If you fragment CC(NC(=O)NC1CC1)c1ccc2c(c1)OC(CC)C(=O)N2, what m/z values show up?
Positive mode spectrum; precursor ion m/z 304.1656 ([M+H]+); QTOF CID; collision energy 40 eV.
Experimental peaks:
69.0339 381
91.0543 57
101.0714 26
106.0662 24
119.0492 144
136.0756 999
144.0465 31
148.0724 21
152.1422 23
162.0557 344
162.0908 24
176.1076 56
186.0915 26
204.1013 611
205.0945 34
Collision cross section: 176.9
